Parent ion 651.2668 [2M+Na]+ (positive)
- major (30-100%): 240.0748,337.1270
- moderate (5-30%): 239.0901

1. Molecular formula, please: C16H18N4O3
2. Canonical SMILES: Cc1ccc(-n2nnc(C(=O)NC(C(=O)O)C3CC3)c2C)cc1
3. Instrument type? Bruker timsTOF Pro 2
4. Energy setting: 40 eV
5. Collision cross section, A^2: 262.2
